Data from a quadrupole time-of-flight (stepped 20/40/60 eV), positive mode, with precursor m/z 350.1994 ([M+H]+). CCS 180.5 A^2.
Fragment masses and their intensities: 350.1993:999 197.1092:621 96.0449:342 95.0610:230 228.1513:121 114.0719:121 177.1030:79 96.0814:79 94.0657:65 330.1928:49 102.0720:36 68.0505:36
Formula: C17H24FN5O2
Smiles: Cc1cc(CN2CC(F)CC2CN(C)C(=O)Cc2cnn(C)c2)on1
